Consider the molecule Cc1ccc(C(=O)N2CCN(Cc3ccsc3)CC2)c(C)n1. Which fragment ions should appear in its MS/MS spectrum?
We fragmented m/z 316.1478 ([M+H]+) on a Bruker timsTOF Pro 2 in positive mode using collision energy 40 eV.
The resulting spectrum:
'97.0109': 100; '134.0605': 83; '106.0653': 77; '136.0761': 58;
'79.0541': 8; '77.0387': 8; '108.0807': 7; '84.0685': 7
CCS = 182.8
